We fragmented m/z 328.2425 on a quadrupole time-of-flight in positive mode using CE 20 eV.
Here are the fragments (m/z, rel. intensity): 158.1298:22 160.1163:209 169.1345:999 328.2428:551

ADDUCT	[M+H]+
FORMULA	C17H33N3OS
SMILES	CCCN1CCC(NC(=O)N(C)C2CCC(SCC)C2)CC1
NAME	3-[3-(ethylsulfanyl)cyclopentyl]-3-methyl-1-(1-propylpiperidin-4-yl)urea
